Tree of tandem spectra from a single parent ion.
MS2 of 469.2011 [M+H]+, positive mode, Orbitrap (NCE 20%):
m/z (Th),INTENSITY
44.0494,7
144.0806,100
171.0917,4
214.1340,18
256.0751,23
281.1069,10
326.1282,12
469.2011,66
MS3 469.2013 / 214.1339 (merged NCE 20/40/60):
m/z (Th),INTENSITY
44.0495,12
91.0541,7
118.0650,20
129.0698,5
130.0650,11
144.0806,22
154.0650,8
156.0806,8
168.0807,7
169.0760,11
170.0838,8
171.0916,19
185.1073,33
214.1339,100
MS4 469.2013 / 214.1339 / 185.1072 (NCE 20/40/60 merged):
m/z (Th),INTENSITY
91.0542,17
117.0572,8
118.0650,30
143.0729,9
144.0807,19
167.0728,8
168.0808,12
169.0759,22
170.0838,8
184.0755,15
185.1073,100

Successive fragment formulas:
C23H29N6O3S+, minus C10H13N3O3S gives C13H16N3+, minus CH3N gives C12H13N2+
formula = C23H28N6O3S
smiles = CCC(C)n1nnc2cc(S(=O)(=O)N(C)CC(=O)NCCc3c[nH]c4ccccc34)ccc21
